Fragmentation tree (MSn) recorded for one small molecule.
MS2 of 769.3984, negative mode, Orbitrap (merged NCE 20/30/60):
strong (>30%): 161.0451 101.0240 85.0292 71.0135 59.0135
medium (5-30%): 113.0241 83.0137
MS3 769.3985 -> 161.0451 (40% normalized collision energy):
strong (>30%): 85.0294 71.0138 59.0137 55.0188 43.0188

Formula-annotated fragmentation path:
C39H61O15- -(C33H52O10)-> C6H9O5-
Question: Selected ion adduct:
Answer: [M+HCOO]-
Question: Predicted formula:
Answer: C38H60O13
Question: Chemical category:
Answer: Steroids and steroid derivatives / Steroidal glycosides
Question: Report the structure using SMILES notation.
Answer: C1(C)(C)C2=CCC3C(C)(C(=O)CC4(C)C(C(C)(O)C(=O)CCC(C)(C)OC(C)=O)C(O)CC34C)C2CC(O)C1OC1OC(CO)C(O)C(O)C1O
